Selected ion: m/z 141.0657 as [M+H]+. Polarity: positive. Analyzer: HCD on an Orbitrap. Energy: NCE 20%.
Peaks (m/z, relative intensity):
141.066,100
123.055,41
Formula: C6H8N2O2
Precursor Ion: C6H9N2O2+
Fragments: 123.055 C6H7N2O+
Smiles: CCc1cc(C(=O)O)n[nH]1
Name: 5-ethyl-1H-pyrazole-3-carboxylic Acid
